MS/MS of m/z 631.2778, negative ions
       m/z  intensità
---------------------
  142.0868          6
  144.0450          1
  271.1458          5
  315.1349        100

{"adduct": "[2M-H]-", "formula": "C17H20N2O4", "smiles": "c12ccccc1CN(CC(=O)N1CCC(CC(=O)O)CC1)C2=O", "instrument": "Bruker timsTOF Pro 2", "collision_energy": "40 eV", "ccs": "240.4"}
